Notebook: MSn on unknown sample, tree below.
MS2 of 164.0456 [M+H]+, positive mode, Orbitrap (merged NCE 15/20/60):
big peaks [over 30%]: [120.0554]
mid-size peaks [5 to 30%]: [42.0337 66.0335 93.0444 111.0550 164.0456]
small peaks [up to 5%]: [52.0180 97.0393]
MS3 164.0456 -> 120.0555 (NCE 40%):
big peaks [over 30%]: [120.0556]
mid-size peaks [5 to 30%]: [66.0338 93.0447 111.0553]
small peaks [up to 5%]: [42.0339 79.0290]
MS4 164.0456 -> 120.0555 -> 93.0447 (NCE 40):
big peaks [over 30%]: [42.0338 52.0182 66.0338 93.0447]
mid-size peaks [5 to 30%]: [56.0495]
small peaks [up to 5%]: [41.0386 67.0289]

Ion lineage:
C7H6N3O2+ -(CO2)-> C6H6N3+ -(CHN)-> C5H5N2+
Q: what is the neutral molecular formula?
C7H5N3O2
Canonical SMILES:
O=C(O)c1nccn2ccnc12
